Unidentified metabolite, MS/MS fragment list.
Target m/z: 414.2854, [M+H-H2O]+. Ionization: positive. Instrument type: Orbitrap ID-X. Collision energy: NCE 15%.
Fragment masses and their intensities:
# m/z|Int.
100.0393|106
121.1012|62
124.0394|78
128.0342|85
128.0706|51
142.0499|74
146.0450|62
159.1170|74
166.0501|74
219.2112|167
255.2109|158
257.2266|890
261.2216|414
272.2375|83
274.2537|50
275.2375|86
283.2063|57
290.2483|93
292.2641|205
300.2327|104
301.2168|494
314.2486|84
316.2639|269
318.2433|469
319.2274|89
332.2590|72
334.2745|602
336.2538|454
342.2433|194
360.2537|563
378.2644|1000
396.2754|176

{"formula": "C22H41NO7", "class": "Lipids and lipid-like molecules > Sphingolipids > Ceramides", "groups": "carboxylic acid; amide; alcohol", "name": "Sphingofungin D", "smiles": "CCCCCCC(O)CCCCCCC=CC(O)C(O)C(O)C(NC(C)=O)C(=O)O"}
